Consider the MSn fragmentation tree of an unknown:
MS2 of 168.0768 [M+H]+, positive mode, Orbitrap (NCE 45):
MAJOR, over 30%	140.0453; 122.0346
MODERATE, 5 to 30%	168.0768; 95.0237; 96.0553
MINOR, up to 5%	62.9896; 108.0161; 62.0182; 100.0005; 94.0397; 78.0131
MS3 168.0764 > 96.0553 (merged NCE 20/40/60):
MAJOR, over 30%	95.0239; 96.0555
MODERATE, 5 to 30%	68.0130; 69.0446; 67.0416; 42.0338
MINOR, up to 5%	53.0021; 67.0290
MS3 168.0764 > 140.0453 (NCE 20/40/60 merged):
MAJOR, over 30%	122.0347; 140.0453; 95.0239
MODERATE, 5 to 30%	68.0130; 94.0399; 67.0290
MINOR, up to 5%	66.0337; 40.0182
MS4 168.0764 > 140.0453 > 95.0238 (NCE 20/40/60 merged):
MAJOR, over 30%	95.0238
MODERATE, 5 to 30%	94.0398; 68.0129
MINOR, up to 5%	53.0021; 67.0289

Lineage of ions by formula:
C7H10N3O2+ -(C3H4O2)-> C4H6N3+
C7H10N3O2+ -(C2H4)-> C5H6N3O2+ -(CH3NO)-> C4H3N2O+
- What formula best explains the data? C7H9N3O2
- Deduced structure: O=C(O)c1cnn2c1NCCC2
